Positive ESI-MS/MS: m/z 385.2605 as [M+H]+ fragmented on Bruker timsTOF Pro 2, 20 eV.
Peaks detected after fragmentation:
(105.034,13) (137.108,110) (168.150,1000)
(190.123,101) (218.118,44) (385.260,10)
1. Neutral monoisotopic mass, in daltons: 384.2525
2. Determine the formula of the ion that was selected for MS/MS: C22H33N4O2+
3. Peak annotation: 218.118 C13H16NO2+; 190.123 C12H16NO+; 168.150 C9H18N3+; 137.108 C8H13N2+
4. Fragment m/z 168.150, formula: C9H18N3+
5. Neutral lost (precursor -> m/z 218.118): C9H17N3
6. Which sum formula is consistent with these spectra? C22H32N4O2
7. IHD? 9
8. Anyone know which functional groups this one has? amide, benzene ring, pyrazole
9. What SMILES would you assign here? CCC(C)C(NC(=O)c1ccccc1)C(=O)N(C)Cc1cc(C(C)(C)C)[nH]n1
